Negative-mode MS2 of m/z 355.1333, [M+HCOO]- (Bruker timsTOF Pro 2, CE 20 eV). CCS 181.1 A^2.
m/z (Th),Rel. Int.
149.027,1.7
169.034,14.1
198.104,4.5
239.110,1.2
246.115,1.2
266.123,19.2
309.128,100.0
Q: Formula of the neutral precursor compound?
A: C13H16F2N6O
Q: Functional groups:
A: lactam, piperazine
Q: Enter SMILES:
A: CCCC1C(=O)NCCN1c1ccc2nnc(C(F)F)n2n1
Q: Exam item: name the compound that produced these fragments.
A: 4-[3-(difluoromethyl)-[1,2,4]triazolo[4,3-b]pyridazin-6-yl]-3-propylpiperazin-2-one
